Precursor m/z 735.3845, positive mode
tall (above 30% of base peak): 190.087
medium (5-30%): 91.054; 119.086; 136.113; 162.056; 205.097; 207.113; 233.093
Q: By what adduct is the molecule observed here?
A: [2M+H]+
Q: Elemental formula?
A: C21H25N3O3
Q: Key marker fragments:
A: 91.054 = benzyl/tropylium
Q: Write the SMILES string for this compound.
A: CC(CNC(=O)NCCCN1C(=O)COc2ccccc21)c1ccccc1
Q: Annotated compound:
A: 3-[3-(3-oxo-3,4-dihydro-2H-1,4-benzoxazin-4-yl)propyl]-1-(2-phenylpropyl)urea
Q: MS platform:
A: Bruker timsTOF Pro 2
Q: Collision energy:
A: 60 eV
Q: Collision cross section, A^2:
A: 281.0
